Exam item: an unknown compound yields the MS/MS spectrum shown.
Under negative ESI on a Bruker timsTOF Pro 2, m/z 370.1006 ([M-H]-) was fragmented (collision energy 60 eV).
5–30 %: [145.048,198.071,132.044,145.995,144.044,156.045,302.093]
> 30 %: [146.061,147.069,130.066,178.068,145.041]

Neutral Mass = 371.1081
Precursor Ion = C19H14F2N3O3-
Fragments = 178.068 C10H9FNO-, 147.069 C9H9NO-, 146.061 C9H8NO-, 145.041 C8H5N2O-, 130.066 C9H8N-
Formula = C19H15F2N3O3
Rdbe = 13
Groups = amide, benzene ring
Smiles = O=C(c1n[nH]c(=O)c2ccccc12)N1CCCc2cc(OC(F)F)ccc21
